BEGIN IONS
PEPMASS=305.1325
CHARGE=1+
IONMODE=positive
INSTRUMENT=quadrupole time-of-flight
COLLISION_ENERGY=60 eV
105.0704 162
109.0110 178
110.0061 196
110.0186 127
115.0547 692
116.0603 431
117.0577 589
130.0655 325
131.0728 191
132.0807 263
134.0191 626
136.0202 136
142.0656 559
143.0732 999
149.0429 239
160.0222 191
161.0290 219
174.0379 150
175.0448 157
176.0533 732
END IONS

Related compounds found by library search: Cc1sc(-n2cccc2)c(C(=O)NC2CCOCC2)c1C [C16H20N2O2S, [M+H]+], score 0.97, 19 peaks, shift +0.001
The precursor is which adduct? [M+H]+
Computed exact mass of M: 304.1245
Which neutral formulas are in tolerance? C16H20N2O2S (+2.2 ppm), C13H24N2O2S2 (-8.9 ppm), C16H17FN2O3 (+9.5 ppm); 42 CHNOPSFCl formulas within 10 ppm
Neutral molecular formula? C16H20N2O2S
Count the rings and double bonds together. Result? 8
Substance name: 4,5-dimethyl-N-[(oxolan-3-yl)methyl]-2-(1H-pyrrol-1-yl)thiophene-3-carboxamide
Give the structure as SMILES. Cc1sc(-n2cccc2)c(C(=O)NCC2CCOC2)c1C
